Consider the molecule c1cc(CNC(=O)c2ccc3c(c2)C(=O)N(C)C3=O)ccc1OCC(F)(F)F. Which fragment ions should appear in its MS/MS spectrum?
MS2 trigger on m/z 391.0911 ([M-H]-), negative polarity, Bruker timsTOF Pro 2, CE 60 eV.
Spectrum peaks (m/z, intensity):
strong (>30%): 118.031 120.046 160.041 [C9H6NO2-]
medium (5-30%): 93.035 [C6H5O-] 145.017 [C8H3NO2-]
CCS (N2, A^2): 197.9
